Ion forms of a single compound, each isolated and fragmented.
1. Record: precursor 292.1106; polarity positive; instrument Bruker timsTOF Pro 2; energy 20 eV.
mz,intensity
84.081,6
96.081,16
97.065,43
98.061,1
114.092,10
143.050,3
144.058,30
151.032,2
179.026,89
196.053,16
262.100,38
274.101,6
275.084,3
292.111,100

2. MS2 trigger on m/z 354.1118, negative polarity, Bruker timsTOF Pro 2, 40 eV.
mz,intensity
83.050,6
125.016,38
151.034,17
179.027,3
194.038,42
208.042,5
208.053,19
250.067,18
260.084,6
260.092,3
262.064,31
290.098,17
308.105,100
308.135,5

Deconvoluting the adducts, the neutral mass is 309.1139 from 292.1106 as [M+H-H2O]+; 309.1136 from 354.1118 as [M+HCOO]-.
1. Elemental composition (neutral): C16H20ClNO3
2. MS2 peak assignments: from the [M+HCOO]- precursor, 308.105 C16H19ClNO3-; 262.064 C14H13ClNO2-; 208.053 C11H11ClNO-; 194.038 C10H9ClNO-; 125.016 C7H6Cl-
3. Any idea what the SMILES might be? N(CC1(O)CCOCC1)C(=O)C1CC1c1ccccc1Cl
